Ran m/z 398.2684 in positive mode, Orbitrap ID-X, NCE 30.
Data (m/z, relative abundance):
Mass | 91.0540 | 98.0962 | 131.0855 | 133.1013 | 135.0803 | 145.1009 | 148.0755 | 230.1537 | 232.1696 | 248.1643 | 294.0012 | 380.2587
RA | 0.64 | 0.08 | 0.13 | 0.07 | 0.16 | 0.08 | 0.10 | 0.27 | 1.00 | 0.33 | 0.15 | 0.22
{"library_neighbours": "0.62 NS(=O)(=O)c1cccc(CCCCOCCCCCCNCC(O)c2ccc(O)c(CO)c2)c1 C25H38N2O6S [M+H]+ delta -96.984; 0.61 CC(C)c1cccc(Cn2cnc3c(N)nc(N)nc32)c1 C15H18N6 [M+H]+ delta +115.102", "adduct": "[M+H-H2O]+", "neutral_mass": "415.2723", "candidate_formulas": "C23H39F2NOS (-0.9 ppm), C25H37NO4 (-1.4 ppm), C16H39FN5O4P (-1.6 ppm), C15H39Cl2N9 (+2.7 ppm); 18 CHNOPSFCl formulas within 5 ppm", "formula": "C25H37NO4", "fragments": "248.1643 C15H22NO2+, 232.1696 C15H22NO+, 91.0540 C7H7+", "rdbe": "8", "groups": "phenol, alcohol, secondary amine, benzene ring", "smiles": "OCc1cc(C(O)CNCCCCCCOCCCCc2ccccc2)ccc1O", "name": "salmeterol"}
